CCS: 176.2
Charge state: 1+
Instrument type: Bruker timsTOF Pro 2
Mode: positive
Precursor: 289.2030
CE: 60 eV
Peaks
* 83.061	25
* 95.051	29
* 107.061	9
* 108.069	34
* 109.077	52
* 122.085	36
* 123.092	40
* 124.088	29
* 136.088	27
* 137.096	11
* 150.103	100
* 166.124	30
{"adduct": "[M+H]+", "formula": "C16H24N4O", "name": "4-(4-cyclopentanecarbonylpiperazin-1-yl)-2,6-dimethylpyrimidine", "smiles": "Cc1cc(N2CCN(C(=O)C3CCCC3)CC2)nc(C)n1"}
